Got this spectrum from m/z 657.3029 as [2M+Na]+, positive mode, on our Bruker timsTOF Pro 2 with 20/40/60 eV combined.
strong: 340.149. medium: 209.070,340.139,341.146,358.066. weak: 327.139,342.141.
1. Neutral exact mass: 317.1562
2. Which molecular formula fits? C17H23N3OS
3. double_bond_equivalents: 8
4. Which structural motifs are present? amide; benzene ring; piperidine
5. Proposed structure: CCN(CC)C(=O)C1CCN(c2snc3ccccc23)CC1
